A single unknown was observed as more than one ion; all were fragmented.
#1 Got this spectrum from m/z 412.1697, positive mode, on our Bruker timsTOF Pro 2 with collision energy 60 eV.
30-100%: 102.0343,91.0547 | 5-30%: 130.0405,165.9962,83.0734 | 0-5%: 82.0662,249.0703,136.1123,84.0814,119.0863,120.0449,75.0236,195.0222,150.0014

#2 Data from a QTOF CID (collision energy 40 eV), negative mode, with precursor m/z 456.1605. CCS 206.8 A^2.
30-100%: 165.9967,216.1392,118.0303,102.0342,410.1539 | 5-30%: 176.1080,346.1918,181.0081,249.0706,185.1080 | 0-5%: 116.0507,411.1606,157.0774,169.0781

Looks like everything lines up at 411.1624 from 412.1697 as [M+H]+, 411.1623 from 456.1605 as [M+HCOO]- neutral.
Q: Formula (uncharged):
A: C22H25N3O3S
Q: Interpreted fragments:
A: from the [M+HCOO]- precursor, 410.1539 C22H24N3O3S-; 216.1392 C14H18NO-; 176.1080 C11H14NO-; 165.9967 C7H4NO2S-; 102.0342 C7H4N-
Q: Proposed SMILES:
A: O=C(NCCCc1ccccc1)C1CCN(S(=O)(=O)c2ccc(C#N)cc2)CC1
